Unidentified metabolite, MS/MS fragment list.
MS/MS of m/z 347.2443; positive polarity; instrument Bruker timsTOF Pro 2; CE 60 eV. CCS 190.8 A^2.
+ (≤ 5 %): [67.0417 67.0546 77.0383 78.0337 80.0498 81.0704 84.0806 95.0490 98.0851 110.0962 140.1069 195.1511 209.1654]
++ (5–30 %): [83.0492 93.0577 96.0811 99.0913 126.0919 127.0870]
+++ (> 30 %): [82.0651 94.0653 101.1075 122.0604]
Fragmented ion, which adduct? [M+H]+. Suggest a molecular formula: C19H30N4O2. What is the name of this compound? 2-{1-[(3-hydroxy-6-methylpyridin-2-yl)methyl]piperidin-4-yl}-1-(4-methylpiperazin-1-yl)ethan-1-one. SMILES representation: c1(O)ccc(C)nc1CN1CCC(CC(=O)N2CCN(C)CC2)CC1.
